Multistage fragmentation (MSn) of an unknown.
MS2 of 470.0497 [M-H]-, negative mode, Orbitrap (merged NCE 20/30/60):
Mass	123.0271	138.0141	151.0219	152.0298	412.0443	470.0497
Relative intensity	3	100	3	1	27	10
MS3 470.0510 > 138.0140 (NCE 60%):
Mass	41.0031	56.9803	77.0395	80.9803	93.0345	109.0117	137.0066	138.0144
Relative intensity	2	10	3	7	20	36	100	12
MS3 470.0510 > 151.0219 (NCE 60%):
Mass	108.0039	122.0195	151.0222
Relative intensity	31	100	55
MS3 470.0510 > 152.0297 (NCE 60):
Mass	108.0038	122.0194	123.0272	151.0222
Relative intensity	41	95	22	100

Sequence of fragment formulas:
C21H16F4NO3S2- -(C14H10F4NO2S)-> C7H6OS-
C21H16F4NO3S2- -(C13H9F4NO2S)-> C8H7OS-
C21H16F4NO3S2- -(C13H8F4NO2S)-> C8H8OS-
FORMULA: C21H17F4NO3S2
CLASS: Phenoxyacetic acid derivatives
SMILES: c1c(SCc2sc(-c3ccc(C(F)(F)F)c(F)c3)nc2C)ccc(OCC(=O)O)c1C
